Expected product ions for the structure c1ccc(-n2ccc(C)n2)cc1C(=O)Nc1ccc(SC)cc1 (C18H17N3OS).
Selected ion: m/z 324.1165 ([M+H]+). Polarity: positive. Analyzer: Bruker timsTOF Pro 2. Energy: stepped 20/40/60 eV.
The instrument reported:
+++ (> 30 %): m/z 324.1178,185.0717,157.0768
++ (5–30 %): m/z 116.0501,130.0659,138.0380
+ (≤ 5 %): m/z 156.0689,159.0921,155.0614,142.0537,89.0391,90.0362,103.0549
CCS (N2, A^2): 184.5
